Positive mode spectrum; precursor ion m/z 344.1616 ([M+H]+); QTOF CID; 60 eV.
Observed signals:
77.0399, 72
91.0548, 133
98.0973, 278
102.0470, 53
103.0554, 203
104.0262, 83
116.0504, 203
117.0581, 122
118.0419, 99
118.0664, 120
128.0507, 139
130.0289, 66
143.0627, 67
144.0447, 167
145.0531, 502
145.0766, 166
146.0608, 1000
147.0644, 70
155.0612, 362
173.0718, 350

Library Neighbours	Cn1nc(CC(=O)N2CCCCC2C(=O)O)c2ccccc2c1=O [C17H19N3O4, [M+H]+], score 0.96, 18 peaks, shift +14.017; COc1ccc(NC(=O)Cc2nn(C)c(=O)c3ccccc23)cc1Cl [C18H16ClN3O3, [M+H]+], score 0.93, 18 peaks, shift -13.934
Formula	C18H21N3O4
Diagnostic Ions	77.0399 = phenyl
Smiles	CC1CC(C(=O)O)CN(C(=O)Cc2nn(C)c(=O)c3ccccc23)C1
Name	5-methyl-1-[2-(3-methyl-4-oxo-3,4-dihydrophthalazin-1-yl)acetyl]piperidine-3-carboxylic acid
